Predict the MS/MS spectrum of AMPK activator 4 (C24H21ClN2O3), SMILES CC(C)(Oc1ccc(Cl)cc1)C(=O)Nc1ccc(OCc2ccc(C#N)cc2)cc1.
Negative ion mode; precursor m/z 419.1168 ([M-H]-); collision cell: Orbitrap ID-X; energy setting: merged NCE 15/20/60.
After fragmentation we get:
```text
44.9978 / 35
126.9952 / 696
131.0497 / 74
134.0243 / 206
174.0554 / 173
175.0633 / 373
217.0292 / 161
303.0654 / 999
419.1155 / 153
```
